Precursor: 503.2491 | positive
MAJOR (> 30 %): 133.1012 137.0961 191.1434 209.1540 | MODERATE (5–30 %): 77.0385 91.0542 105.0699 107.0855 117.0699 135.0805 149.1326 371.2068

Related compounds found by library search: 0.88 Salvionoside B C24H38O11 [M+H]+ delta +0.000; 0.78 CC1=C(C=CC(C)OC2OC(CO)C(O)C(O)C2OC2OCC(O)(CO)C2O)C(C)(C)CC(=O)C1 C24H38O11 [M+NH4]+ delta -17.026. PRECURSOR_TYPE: [M+H]+. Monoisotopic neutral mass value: 502.2414. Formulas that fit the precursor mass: C24H38O11 (+0.8 ppm), C22H40F2O8S (+1.3 ppm), C25H37ClF2N2O4 (+1.7 ppm); 117 CHNOPSFCl formulas within 5 ppm. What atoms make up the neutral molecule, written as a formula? C24H38O11. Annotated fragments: 209.1540 C13H21O2+; 191.1434 C13H19O+; 149.1326 C11H17+; 137.0961 C9H13O+; 133.1012 C10H13+; 107.0855 C8H11+; 105.0699 C8H9+; 91.0542 C7H7+. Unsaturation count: 6. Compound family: Fatty acyl glycosides. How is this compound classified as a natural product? Terpenoids / Apocarotenoids. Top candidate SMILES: CC1=CC(=O)CC(C)(C)C1C=CC(C)OC1OC(COC2OCC(O)C(O)C2O)C(O)C(O)C1O. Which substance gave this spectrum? Eriojaposide A. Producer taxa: Eriobotrya japonica. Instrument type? Orbitrap ID-X, MSn scans merged into one pseudo-MS2. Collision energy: stepped or merged NCE 15/20/40/60.
